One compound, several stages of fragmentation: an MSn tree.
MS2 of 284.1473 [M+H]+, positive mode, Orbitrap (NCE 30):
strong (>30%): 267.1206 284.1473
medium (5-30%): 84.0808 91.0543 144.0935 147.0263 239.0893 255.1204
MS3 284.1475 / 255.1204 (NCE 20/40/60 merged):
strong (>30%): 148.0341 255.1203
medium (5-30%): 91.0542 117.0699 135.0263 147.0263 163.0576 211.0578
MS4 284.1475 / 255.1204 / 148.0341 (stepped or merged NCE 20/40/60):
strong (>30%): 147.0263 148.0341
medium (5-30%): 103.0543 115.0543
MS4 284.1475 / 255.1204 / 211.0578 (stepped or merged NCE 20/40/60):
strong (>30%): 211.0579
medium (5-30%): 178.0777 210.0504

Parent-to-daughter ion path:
C18H22NS+, minus CH3N gives C17H19S+, minus C8H11 gives C9H8S+
C18H22NS+, minus CH3N gives C17H19S+, minus C3H8 gives C14H11S+
formula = C18H21NS
name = Tedatioxetine
smiles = Cc1ccc(Sc2ccccc2C2CCNCC2)cc1
